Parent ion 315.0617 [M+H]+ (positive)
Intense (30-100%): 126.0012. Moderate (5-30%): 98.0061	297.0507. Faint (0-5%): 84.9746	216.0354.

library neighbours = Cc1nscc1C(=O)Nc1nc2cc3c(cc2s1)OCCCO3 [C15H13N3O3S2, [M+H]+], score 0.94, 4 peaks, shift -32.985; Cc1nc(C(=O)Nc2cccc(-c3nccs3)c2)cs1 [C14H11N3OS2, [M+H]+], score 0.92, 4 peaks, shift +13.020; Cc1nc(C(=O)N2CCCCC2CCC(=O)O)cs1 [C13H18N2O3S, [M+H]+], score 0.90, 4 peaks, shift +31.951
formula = C13H12F2N2O3S
fragments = 297.0507 C13H11F2N2O2S+, 126.0012 C5H4NOS+, 98.0061 C4H4NS+
neutral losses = H2O (water) to 297.0507
smiles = COc1ccc(NC(=O)c2csc(C)n2)cc1OC(F)F
instrument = Bruker timsTOF Pro 2
collision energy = 40 eV
ccs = 167.5
